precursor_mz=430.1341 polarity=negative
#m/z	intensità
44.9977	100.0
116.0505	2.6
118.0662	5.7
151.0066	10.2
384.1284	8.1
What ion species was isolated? [M+HCOO]-
Best-fit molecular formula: C21H21ClFN3O
Annotate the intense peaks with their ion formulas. 384.1284 C21H20ClFN3O-, 151.0066 C7H4ClN2-, 118.0662 C8H8N-
Enter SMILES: N#Cc1cc(Cl)ccc1N1CCC(C(=O)NCCc2ccccc2F)CC1
Instrument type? Orbitrap ID-X, MSn scans merged into one pseudo-MS2
Which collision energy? merged NCE 15/20/40/60
